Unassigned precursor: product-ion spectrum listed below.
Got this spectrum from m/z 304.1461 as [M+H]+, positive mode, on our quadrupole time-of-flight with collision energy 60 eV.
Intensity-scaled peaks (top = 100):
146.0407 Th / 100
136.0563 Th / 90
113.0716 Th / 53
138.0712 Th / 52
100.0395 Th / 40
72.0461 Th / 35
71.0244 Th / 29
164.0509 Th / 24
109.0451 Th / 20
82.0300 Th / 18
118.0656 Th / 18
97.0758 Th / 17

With [M+H]+ as the ion type, we get M = 304.1461 - 1.0073 = 303.1388.
Formula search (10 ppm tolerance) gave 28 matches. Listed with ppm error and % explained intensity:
C7H20F2N7O2P +1.3 ppm, 89%
C16H18FN3O2 +1.7 ppm, 93%
C13H19F2N3O3 -2.1 ppm, 68%
C9H15F2N9O +6.8 ppm, 73%
C11H21N5O3S +7.6 ppm, 89%
m/z 109.0451 fits C16H18FN3O2 (as C7H6F+) and rules out C11H21N5O3S.
Chosen: C16H18FN3O2. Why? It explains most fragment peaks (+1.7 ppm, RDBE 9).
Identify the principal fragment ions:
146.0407 C9H5FN+, loss of C7H14N2O2
138.0712 C8H9FN+, loss of C8H10N2O2
136.0563 C8H7FN+, loss of C8H12N2O2
113.0716 C5H9N2O+, loss of C11H10FNO
72.0461 C3H6NO+, loss of C13H13FN2O
Matched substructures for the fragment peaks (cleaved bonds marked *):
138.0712 *N1CCc2cc(F)ccc21
136.0563 *N1CCc2cc(F)ccc21
113.0716 *c1nnc(C(C)C)o1
Conclusion: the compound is C(C)(C)c1nnc(CCC(=O)N2CCc3cc(F)ccc32)o1, formula C16H18FN3O2.
Be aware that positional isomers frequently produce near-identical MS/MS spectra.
